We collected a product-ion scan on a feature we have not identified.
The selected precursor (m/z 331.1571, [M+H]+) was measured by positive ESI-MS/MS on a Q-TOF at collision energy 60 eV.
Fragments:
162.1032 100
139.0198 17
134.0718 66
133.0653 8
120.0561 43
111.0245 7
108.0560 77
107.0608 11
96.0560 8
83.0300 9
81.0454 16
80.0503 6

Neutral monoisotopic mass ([M+H]+): 331.1571 - 1.0073 = 330.1498 Da
Taking C17H19FN4O2 from the 50 candidates at 10 ppm (+1.9 ppm error, RDBE 10).
Peak-by-peak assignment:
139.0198 C7H4FO2+, loss of C10H16N4
134.0718 C7H8N3+, loss of C10H12FNO2
120.0561 C6H6N3+, loss of C11H14FNO2
108.0560 C5H6N3+, loss of C12H14FNO2
107.0608 C6H7N2+, loss of C11H13FN2O2
Substructure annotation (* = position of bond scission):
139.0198 *C(=O)c1cc(F)ccc1O
Confirmed: CN(C(=O)c1cc(F)ccc1O)C1CCCN(c2cccnn2)C1 (C17H19FN4O2).
